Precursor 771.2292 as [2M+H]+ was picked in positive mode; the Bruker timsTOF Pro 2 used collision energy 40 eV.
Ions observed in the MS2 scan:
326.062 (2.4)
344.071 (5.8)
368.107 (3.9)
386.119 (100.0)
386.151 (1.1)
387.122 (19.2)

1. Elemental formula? C16H20FN3O5S
2. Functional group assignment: carboxylic acid, sulfonamide, urea, benzene ring, piperidine, aryl fluoride
3. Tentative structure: CC(C)N1C(=O)NC2CN(S(=O)(=O)c3ccc(C(=O)O)cc3F)CCC21
